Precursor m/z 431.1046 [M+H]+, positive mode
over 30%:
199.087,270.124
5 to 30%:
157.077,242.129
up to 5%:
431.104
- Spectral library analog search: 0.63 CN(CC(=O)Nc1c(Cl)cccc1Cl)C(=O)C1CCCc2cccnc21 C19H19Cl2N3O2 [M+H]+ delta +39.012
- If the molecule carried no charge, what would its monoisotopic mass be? 430.0963
- Write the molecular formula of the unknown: C21H20Cl2N4O2
- Top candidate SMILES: CN(CC(=O)Nc1c(Cl)cccc1Cl)C(=O)CCc1cnn(-c2ccccc2)c1
- What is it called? N-{[(2,6-dichlorophenyl)carbamoyl]methyl}-N-methyl-3-(1-phenyl-1H-pyrazol-4-yl)propanamide
- Which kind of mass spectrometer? Bruker timsTOF Pro 2
- Which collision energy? 20 eV
- CCS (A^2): 189.0
